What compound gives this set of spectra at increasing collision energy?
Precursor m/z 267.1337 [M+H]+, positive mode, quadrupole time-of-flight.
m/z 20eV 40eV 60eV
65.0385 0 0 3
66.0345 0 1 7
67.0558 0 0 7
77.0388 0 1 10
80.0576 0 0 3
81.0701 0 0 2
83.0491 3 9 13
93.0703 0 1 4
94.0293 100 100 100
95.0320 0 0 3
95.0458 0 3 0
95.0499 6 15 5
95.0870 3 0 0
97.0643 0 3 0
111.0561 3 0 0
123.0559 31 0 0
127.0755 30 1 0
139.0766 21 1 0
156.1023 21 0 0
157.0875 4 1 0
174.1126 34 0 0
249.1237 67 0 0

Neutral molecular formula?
C13H18N2O4
Compound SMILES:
O=C(NCC(C(=O)O)C1CCOCC1)c1ccc[nH]1
